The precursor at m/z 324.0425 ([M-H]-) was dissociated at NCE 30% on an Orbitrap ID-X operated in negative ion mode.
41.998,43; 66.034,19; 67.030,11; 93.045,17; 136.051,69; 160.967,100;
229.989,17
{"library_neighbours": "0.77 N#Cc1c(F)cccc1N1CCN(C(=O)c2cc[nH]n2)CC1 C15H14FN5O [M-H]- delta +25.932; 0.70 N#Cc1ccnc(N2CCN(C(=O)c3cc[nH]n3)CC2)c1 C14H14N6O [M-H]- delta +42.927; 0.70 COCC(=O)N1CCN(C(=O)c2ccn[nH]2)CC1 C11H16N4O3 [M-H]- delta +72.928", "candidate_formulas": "C9H16N3O6PS (+0.1 ppm), C13H13Cl2N5O (+0.2 ppm), C9H14ClFN5O3P (-2.8 ppm), C10H12N7O2PS (-4.0 ppm); 43 CHNOPSFCl formulas within 5 ppm", "formula": "C13H13Cl2N5O", "diagnostic_ions": "41.998 = cyanate", "groups": "amide, pyridine, piperazine, pyrazole, aryl chloride", "smiles": "O=C(c1ccn[nH]1)N1CCN(c2ncc(Cl)cc2Cl)CC1"}
